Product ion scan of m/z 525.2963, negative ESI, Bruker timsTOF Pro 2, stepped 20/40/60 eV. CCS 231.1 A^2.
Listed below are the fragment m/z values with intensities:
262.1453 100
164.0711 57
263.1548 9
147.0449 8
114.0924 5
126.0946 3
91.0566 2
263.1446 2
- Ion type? [2M-H]-
- Deduce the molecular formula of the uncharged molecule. C15H21NO3
- Which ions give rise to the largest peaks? 262.1453 C15H20NO3-; 164.0711 C9H10NO2-; 147.0449 C9H7O2-
- Number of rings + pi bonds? 6
- Structure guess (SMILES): CC(C)CCC(=O)NC(Cc1ccccc1)C(=O)O
- Name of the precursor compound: 2-(4-methylpentanamido)-3-phenylpropanoic acid
